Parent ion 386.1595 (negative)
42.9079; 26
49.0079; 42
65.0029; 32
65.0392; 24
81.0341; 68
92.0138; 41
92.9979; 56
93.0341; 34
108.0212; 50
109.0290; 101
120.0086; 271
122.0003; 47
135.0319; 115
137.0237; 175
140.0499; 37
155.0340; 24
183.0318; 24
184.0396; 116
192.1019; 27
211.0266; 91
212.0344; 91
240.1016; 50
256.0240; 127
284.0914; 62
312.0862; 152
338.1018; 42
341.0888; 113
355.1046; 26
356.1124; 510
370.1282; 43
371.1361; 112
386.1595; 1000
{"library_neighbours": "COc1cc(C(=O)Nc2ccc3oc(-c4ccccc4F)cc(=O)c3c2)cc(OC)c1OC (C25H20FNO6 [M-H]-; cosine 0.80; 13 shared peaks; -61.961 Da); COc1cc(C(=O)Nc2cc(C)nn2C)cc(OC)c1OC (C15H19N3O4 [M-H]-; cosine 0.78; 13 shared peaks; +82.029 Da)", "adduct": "[M-H]-", "candidate_formulas": "C11H27Cl2N9O2 (+0.8 ppm), C12H24F3N7O2S (+0.9 ppm), C19H24F3NO4 (+2.7 ppm), C21H25NO6 (-3.6 ppm), C9H22F5N7O4 (+3.7 ppm); 41 CHNOPSFCl formulas within 5 ppm", "formula": "C21H25NO6", "smiles": "COc1cc(C(=O)Nc2ccc(C(=O)OCC(C)C)cc2)cc(OC)c1OC", "instrument": "Orbitrap ID-X, MSn scans merged into one pseudo-MS2", "collision_energy": "merged NCE 20/40/45/60"}
